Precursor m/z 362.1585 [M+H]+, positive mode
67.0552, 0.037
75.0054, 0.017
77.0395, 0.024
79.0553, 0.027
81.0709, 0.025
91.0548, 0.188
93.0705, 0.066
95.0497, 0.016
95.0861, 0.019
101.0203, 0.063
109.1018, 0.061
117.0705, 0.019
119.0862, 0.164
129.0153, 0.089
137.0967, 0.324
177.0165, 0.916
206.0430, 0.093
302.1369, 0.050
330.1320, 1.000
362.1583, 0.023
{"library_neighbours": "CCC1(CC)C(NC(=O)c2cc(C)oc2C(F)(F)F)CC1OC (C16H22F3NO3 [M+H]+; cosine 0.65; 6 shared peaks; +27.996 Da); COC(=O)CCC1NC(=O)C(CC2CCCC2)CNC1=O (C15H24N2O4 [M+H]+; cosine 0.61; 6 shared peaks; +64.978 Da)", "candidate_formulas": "C13H24FN7S2 (-1.8 ppm), C17H22F3NO4 (+3.1 ppm), C14H24ClF4N3O (-8.8 ppm); 71 CHNOPSFCl formulas within 10 ppm", "formula": "C17H22F3NO4", "precursor_ion": "C17H23F3NO4+", "fragments": "330.1320 C16H19F3NO3+, 177.0165 C7H4F3O2+, 137.0967 C9H13O+", "neutral_losses": "CH4O (methanol) to 330.1320", "groups": "ester; amide; methoxy; furan; trifluoromethyl", "smiles": "COC(=O)C(CNC(=O)c1c(C(F)(F)F)coc1C)CC1CCCC1", "instrument": "Bruker timsTOF Pro 2", "collision_energy": "20/40/60 eV combined", "ccs": "178.9"}
